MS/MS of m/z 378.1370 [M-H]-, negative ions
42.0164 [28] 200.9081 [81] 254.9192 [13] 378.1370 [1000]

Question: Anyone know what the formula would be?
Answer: C20H18FN5O2
Question: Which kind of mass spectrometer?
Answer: Orbitrap ID-X
Question: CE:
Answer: 20% (normalized)
